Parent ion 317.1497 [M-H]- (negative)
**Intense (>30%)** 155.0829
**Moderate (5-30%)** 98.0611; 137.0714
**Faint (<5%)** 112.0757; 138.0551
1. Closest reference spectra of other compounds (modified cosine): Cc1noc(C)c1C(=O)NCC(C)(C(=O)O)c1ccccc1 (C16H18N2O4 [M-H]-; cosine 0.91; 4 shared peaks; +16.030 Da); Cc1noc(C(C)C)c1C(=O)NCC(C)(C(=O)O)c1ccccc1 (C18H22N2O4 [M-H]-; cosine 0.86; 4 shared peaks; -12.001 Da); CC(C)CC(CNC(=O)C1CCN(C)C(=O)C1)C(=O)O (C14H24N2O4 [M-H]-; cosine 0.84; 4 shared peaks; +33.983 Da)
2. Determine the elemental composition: C17H22N2O4
3. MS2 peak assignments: 155.0829 C7H11N2O2-; 137.0714 C7H9N2O-; 98.0611 C5H8NO-
4. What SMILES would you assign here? CN1CCC(C(=O)NCC(C)(C(=O)O)c2ccccc2)CC1=O
5. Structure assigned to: 2-methyl-3-[(1-methyl-2-oxopiperidin-4-yl)formamido]-2-phenylpropanoic acid
6. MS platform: Bruker timsTOF Pro 2
7. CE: 40 eV
8. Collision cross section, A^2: 177.3
